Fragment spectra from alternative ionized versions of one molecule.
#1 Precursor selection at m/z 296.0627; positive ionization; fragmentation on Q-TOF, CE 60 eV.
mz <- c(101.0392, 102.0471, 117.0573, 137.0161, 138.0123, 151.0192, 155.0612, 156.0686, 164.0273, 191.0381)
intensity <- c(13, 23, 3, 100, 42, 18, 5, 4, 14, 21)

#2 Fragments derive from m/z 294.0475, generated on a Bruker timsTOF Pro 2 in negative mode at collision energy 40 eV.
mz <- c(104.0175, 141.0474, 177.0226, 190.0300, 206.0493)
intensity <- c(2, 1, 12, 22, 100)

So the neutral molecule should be 295.0554 from 296.0627 as [M+H]+, 295.0548 from 294.0475 as [M-H]-.
{"formula": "C13H14ClN3OS", "fragments": "from the [M+H]+ precursor, 191.0381 C10H8ClN2+; 164.0273 C7H6N3S+; 156.0686 C10H8N2+; 155.0612 C10H7N2+; 138.0123 C5H4N3S+", "smiles": "CSCC(=O)NCc1nc(-c2ccc(Cl)cc2)c[nH]1", "name": "N-{[4-(4-chlorophenyl)-1H-imidazol-2-yl]methyl}-2-(methylsulfanyl)acetamide"}
